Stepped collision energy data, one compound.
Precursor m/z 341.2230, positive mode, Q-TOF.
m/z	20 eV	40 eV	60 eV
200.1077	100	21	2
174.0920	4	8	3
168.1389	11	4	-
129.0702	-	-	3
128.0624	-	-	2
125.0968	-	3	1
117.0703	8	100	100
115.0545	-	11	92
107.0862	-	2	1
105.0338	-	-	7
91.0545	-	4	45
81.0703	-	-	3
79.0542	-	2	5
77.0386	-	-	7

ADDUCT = [M+H]+
FORMULA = C21H28N2O2
SMILES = CCc1nc(C(C)NC2CCCC3OCCC23)oc1-c1ccccc1
